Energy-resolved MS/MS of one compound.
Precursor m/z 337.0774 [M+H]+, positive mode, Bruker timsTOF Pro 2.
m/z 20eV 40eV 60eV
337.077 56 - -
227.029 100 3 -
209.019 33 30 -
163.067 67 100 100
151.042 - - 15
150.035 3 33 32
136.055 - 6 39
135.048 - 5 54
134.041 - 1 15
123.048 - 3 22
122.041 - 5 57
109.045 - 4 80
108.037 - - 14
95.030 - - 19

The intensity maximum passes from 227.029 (C9H8FN2O2S+) at low energy to 163.067 (C9H8FN2+) at high energy.
Fragments: 227.029 C9H8FN2O2S+; 209.019 C9H6FN2OS+; 163.067 C9H8FN2+; 109.045 C7H6F+; 95.030 C6H4F+
Formula: C14H13FN4O3S
Smiles: CCc1nc(CS(=O)(=O)c2nccn2-c2cccc(F)c2)no1
Name: 5-ethyl-3-({[1-(3-fluorophenyl)-1H-imidazol-2-yl]sulfonyl}methyl)-1,2,4-oxadiazole
